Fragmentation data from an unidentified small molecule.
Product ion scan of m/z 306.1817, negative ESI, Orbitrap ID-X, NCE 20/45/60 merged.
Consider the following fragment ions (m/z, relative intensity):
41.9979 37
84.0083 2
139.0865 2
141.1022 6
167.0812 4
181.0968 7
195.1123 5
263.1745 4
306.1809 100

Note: [M-H]- assumed; M = 306.1817 + 1.0073 = 307.1890 Da.
Accurate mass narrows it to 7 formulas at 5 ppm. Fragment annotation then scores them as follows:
C10H26N7O2P +1.4 ppm, 94%
C16H25N3O3 -2.0 ppm, 100%
C9H22FN9O2 +3.0 ppm, 94%
Fragment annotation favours C16H25N3O3, with a -2.0 ppm error and RDBE of 6.
Interpretation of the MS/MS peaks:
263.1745 C15H23N2O2-, loss of isocyanic acid (CHNO)
195.1123 C10H15N2O2-, loss of C6H9NO
181.0968 C9H13N2O2-, loss of C7H11NO
167.0812 C8H11N2O2-, loss of C8H13NO
141.1022 C7H13N2O-, loss of C9H11NO2
41.9979 CNO-, loss of C15H24N2O2; cyanate
Structural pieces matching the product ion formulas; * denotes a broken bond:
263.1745 *N(CC(=O)NC1CCCC1)C(=O)C1(*)CCCCC1C
195.1123 *CN1C(=O)NC2(CCCCC2C)C1=O
181.0968 *N1C(=O)NC2(CCCCC2C)C1=O
141.1022 *N(*)CC(=O)NC1CCCC1
The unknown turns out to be N-cyclopentyl-2-(6-methyl-2,4-dioxo-1,3-diazaspiro(4.5)decan-3-yl)acetamide; its formula is C16H25N3O3 and its SMILES is O=C1N(CC(=O)NC2CCCC2)C(=O)NC12CCCCC2C.
Which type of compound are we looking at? Organic acids and derivatives > Carboxylic acids and derivatives > Amino acids, peptides, and analogues
